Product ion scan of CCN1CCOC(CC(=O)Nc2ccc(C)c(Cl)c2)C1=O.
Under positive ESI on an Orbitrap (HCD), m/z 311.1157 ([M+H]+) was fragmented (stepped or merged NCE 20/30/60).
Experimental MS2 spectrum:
m/z, rel. int.
128.0703, 1.00
100.0754, 0.54
311.1156, 0.51
251.0947, 0.12
72.0805, 0.10
72.0441, 0.10
293.1053, 0.08
44.0494, 0.07
126.0911, 0.04
70.0649, 0.04
180.0212, 0.03
56.0494, 0.03
100.0391, 0.03
283.1209, 0.03
194.0370, 0.03
152.0261, 0.02
